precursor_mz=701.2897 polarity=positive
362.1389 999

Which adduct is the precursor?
[2M+Na]+
Which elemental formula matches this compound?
C18H18FN5O
MS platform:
Bruker timsTOF Pro 2
Which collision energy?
40 eV
Collision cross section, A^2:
253.3
